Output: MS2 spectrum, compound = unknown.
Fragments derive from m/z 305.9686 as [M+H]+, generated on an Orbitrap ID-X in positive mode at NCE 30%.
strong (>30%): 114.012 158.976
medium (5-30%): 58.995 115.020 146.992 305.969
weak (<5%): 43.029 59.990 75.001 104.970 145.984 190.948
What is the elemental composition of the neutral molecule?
C10H9Cl2N3S2
Structure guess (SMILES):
Nc1nnc(CSCc2ccc(Cl)cc2Cl)s1
